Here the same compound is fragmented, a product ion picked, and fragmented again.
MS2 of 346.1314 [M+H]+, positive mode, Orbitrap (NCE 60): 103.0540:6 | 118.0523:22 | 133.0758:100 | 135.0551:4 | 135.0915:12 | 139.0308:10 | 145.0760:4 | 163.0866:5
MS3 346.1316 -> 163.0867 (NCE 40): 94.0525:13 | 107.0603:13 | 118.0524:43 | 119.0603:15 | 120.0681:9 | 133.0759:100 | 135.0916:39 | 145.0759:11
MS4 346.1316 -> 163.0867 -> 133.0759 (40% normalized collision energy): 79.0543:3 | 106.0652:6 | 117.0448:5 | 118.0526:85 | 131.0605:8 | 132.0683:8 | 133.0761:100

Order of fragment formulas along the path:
C18H21ClN3O2+ -(C9H10ClNO)-> C9H11N2O+ -(CH2O)-> C8H9N2+
{"formula": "C18H20ClN3O2", "smiles": "O=C(CCc1cccc(Cl)c1)NC1(c2ncccn2)CCOCC1"}
